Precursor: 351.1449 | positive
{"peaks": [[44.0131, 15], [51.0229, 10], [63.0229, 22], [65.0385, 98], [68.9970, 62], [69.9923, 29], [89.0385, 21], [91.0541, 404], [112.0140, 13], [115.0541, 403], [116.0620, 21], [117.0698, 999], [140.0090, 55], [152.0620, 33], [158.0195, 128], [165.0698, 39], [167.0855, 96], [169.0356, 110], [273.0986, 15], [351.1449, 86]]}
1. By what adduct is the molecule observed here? [M+H]+
2. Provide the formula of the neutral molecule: C19H18N4O3
3. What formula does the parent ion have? C19H19N4O3+
4. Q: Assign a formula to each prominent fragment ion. 169.0356 C5H5N4O3+; 167.0855 C13H11+; 117.0698 C9H9+; 115.0541 C9H7+; 91.0541 C7H7+
5. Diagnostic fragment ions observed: 91.0541 = benzyl/tropylium
6. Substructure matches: amide, benzene ring
7. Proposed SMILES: O=C(NCCC(c1ccccc1)c1ccccc1)c1n[nH]c(=O)[nH]c1=O
8. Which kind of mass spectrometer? Orbitrap ID-X, MSn scans merged into one pseudo-MS2
9. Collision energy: NCE 20/30/40/60 merged
